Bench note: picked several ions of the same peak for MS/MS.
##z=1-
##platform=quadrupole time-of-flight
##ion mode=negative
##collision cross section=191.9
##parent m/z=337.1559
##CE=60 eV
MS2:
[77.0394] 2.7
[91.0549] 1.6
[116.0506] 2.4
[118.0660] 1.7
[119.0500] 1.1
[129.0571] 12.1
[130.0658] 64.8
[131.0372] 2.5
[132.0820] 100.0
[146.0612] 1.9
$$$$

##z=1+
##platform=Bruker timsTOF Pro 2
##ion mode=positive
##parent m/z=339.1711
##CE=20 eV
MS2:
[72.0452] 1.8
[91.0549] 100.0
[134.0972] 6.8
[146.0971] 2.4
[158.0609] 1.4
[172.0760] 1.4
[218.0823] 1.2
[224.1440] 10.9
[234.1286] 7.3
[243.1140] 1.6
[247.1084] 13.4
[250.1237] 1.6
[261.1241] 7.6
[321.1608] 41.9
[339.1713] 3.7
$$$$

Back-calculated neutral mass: 338.1632 from 337.1559 as [M-H]-; 338.1638 from 339.1711 as [M+H]+.
{"formula": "C20H22N2O3", "fragments": "from the [M+H]+ precursor, 321.1608 C20H21N2O2+, 261.1241 C14H17N2O3+, 247.1084 C13H15N2O3+, 134.0972 C9H12N+, 91.0549 C7H7+", "name": "N'-benzyl-N-(2,3-dihydro-1H-inden-5-yl)-N'-(2-hydroxyethyl)ethanediamide", "smiles": "O=C(Nc1ccc2c(c1)CCC2)C(=O)N(CCO)Cc1ccccc1"}
